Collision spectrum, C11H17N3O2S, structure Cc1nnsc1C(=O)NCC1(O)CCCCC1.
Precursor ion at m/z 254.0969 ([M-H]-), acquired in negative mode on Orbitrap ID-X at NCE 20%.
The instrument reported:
254.0978; 97 "C11H16N3O2S-" | 226.0909; 26 | 154.0876; 900 "C8H12NO2-" | 70.9959; 1000 | 41.9983; 269 "CNO-"
